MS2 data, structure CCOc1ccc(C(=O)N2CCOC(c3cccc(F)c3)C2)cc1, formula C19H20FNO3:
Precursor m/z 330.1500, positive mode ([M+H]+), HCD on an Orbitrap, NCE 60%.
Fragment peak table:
| m/z | rel. int. |
|---|---|
| 65.0383 | 6 |
| 111.0437 | 10 |
| 121.0280 | 100 |
| 149.0594 | 12 |
